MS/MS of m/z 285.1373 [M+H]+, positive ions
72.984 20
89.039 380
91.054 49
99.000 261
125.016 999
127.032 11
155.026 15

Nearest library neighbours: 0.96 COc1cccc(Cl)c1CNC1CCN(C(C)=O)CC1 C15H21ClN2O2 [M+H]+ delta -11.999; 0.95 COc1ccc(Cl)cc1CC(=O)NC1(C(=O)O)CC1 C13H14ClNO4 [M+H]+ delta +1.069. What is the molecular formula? C14H21ClN2O2. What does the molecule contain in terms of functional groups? alcohol; methoxy; tertiary amine; benzene ring; piperazine; aryl chloride. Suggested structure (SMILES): COc1ccc(Cl)cc1CN1CCN(CCO)CC1. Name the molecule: 2-{4-[(5-chloro-2-methoxyphenyl)methyl]piperazin-1-yl}ethan-1-ol. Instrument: Bruker timsTOF Pro 2. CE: 60 eV. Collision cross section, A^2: 165.3.
